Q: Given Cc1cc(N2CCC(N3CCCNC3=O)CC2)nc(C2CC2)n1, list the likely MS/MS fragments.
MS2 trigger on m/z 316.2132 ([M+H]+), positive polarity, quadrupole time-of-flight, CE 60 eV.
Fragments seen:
m/z & интенсивность \\
94.0656 & 0.05 \\
133.0771 & 0.37 \\
139.0879 & 0.39 \\
148.0874 & 0.05 \\
150.1036 & 0.06 \\
162.1035 & 1.00 \\
188.1193 & 0.05 \\
216.1504 & 0.10 \\
CCS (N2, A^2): 180.2
